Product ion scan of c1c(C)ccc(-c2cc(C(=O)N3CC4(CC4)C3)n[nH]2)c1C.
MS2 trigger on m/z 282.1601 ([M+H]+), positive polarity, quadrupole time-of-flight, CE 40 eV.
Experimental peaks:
30-100% at m/z 144.0815 199.0875.
5-30% at m/z 117.0704 128.0626 131.0733 142.0658 143.0831 156.0665.
